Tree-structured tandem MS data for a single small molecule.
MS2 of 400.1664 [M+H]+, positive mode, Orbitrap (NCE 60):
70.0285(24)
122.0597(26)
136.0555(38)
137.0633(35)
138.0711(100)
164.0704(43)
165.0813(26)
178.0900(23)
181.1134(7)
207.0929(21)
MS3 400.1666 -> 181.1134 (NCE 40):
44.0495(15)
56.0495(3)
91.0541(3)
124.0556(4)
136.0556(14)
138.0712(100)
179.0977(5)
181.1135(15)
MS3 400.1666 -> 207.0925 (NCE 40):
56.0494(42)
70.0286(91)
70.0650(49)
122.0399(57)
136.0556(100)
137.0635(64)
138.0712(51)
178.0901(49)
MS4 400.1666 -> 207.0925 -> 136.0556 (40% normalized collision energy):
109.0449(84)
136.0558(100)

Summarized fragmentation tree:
C21H23FN3O4+ -(C11H9NO4)-> C10H14FN2+
C21H23FN3O4+ -(C10H11NO3)-> C11H12FN2O+ -(C3H5NO)-> C8H7FN+
Formula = C21H22FN3O4
Smiles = CC1(C)Oc2ccc(NC(=O)C(=O)N3CCN(c4ccc(F)cc4)CC3)cc2O1
